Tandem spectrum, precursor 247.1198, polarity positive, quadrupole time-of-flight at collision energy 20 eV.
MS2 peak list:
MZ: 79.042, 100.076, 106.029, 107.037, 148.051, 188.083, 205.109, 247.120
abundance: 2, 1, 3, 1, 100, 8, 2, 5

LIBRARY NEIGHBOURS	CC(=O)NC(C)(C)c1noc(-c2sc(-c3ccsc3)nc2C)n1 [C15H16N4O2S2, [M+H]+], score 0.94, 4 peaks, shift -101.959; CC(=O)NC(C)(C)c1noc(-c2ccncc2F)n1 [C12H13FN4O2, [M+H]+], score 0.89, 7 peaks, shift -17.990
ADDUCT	[M+H]+
NEUTRAL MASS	246.1117
FORMULA	C12H14N4O2
FRAGMENTS	188.083 C10H10N3O+; 148.051 C7H6N3O+
SMILES	CC(=O)NC(C)(C)c1noc(-c2ccncc2)n1
